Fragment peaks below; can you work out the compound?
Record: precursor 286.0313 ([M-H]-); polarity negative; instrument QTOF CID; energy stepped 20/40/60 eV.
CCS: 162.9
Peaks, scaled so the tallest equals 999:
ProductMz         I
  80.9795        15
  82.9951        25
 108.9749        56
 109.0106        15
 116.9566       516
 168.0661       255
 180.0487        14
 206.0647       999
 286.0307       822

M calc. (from [M-H]-): 286.0313 + 1.0073 = 287.0386 Da
Mass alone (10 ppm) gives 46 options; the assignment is C12H14ClNO3S, error +1.0 ppm, RDBE 6.
Fragment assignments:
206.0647 C11H12NOS-, loss of CHClO2
168.0661 C8H10NO3-, loss of C4H3ClS
116.9566 C4H2ClS-, loss of C8H11NO3
108.9749 C5HOS-, loss of C7H12ClNO2
Product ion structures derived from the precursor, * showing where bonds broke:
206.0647 *c1ccsc1C(=O)N1CC(C)CCC1*
168.0661 *C(=O)N1CC(C)CCC1C(=O)O
116.9566 *c1sccc1Cl
108.9749 *C(=O)c1sccc1*
The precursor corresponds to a C12H14ClNO3S species with structure CC1CCC(C(=O)O)N(C(=O)c2sccc2Cl)C1.
